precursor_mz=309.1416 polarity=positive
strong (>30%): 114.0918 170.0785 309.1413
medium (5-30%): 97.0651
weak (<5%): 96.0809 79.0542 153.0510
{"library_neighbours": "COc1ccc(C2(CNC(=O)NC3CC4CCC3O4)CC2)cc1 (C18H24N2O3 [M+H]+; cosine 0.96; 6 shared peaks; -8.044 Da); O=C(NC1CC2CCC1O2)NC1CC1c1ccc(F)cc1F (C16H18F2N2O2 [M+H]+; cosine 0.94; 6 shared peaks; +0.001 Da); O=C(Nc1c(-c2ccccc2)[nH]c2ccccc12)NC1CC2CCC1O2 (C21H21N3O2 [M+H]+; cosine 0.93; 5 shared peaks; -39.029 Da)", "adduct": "[M+H]+", "neutral_mass": "308.1336", "formula": "C16H18F2N2O2", "name": "3-[2-(2,6-difluorophenyl)cyclopropyl]-1-{7-oxabicyclo[2.2.1]heptan-2-yl}urea", "smiles": "O=C(NC1CC2CCC1O2)NC1CC1c1c(F)cccc1F", "instrument": "Bruker timsTOF Pro 2", "collision_energy": "20 eV", "ccs": "166.3"}
